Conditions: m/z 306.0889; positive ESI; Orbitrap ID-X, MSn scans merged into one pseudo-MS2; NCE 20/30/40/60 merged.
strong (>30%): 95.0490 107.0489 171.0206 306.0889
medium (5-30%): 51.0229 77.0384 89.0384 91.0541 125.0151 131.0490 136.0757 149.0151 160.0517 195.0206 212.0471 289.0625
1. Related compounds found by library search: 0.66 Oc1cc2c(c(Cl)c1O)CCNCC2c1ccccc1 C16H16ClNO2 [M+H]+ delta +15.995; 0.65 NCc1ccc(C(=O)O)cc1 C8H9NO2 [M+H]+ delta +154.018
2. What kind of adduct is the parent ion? [M+H]+
3. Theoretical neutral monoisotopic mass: 305.0819
4. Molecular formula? C16H16ClNO3
5. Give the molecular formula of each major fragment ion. 212.0471 C10H11ClNO2+; 195.0206 C10H8ClO2+; 171.0206 C8H8ClO2+; 125.0151 C7H6Cl+; 107.0489 C7H7O+; 95.0490 C6H7O+; 91.0541 C7H7+; 77.0384 C6H5+
6. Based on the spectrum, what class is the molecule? Organoheterocyclic compounds / Benzazepines
7. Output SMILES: Oc1ccc(C2CNCCc3c2cc(O)c(O)c3Cl)cc1
8. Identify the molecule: fenoldopam
